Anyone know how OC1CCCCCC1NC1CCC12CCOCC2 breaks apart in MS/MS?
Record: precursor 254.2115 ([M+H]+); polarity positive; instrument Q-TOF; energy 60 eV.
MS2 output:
mz,intensity,formula
65.040,8,C5H5+
67.055,15,C5H7+
77.039,86,C6H5+
79.055,100,C6H7+
81.071,53,C6H9+
91.055,46,C7H7+
95.086,13,C7H11+
